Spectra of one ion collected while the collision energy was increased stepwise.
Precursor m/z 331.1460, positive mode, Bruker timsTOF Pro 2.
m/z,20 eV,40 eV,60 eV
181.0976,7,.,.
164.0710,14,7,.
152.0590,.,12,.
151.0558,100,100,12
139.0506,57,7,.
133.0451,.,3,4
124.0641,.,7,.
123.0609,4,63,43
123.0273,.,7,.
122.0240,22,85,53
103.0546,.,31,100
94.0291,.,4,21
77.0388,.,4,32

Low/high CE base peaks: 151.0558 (C9H8FO+) / 103.0546 (C8H7+).
What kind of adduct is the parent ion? [M+H]+. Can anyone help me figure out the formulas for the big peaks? 164.0710 C9H10NO2+, 151.0558 C9H8FO+, 139.0506 C6H7N2O2+, 123.0609 C8H8F+, 122.0240 C6H4NO2+, 103.0546 C8H7+, 94.0291 C5H4NO+, 77.0388 C6H5+. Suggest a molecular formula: C18H19FN2O3. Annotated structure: CC(C)Oc1ncccc1C(=O)NC1CCOc2ccc(F)cc21. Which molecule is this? N-(6-fluoro-3,4-dihydro-2H-1-benzopyran-4-yl)-2-(propan-2-yloxy)pyridine-3-carboxamide.
